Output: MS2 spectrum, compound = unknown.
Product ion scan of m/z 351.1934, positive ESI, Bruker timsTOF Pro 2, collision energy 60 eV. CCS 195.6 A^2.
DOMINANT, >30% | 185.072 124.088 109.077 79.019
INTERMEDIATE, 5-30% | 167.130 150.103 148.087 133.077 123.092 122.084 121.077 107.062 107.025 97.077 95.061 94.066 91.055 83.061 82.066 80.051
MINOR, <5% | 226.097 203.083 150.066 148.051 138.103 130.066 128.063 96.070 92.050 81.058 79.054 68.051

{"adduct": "[M+H]+", "formula": "C19H22N6O", "smiles": "C(c1ccccc1)c1cc(C(=O)N2CC(N)C(c3cncn3C)C2)[nH]n1", "name": "rac-(3R,4S)-1-(3-benzyl-1H-pyrazole-5-carbonyl)-4-(1-methyl-1H-imidazol-5-yl)pyrrolidin-3-amine"}
